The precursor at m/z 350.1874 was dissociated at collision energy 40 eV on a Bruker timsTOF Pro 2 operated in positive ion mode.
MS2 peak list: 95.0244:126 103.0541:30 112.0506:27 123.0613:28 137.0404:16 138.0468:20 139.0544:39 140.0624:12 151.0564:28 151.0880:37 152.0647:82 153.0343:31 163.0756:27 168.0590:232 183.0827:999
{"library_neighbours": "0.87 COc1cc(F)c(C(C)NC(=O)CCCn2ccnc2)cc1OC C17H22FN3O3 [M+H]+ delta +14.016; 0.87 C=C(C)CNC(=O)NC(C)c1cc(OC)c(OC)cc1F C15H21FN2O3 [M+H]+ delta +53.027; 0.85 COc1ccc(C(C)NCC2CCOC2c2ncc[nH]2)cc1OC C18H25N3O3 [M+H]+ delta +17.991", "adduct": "[M+H]+", "formula": "C18H24FN3O3", "fragments": "183.0827 C10H12FO2+; 153.0343 C8H6FO2+; 95.0244 C4H3N2O+", "name": "1-tert-butyl-N-[1-(2-fluoro-4,5-dimethoxyphenyl)ethyl]-1H-pyrazole-4-carboxamide", "smiles": "COc1cc(F)c(C(C)NC(=O)c2cnn(C(C)(C)C)c2)cc1OC"}
